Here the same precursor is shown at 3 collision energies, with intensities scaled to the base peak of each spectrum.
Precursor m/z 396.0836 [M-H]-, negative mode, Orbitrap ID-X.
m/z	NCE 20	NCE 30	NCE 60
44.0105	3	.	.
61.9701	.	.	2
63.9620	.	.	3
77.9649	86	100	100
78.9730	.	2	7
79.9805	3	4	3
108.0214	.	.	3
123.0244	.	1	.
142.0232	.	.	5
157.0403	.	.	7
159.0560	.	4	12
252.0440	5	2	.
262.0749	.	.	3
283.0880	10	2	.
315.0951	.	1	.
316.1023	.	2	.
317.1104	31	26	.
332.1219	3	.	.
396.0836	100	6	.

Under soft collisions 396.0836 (C17H16F2N3O4S-) leads; under hard collisions 77.9649 (NO2S-) leads.
1. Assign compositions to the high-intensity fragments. 317.1104 C17H15F2N2O2-, 283.0880 C16H12FN2O2-, 159.0560 C9H7N2O-, 77.9649 NO2S-
2. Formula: C17H17F2N3O4S
3. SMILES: COc1ccc(C(F)(F)C(=O)Nc2ccc3c(c2)N(S(N)(=O)=O)CC3)cc1
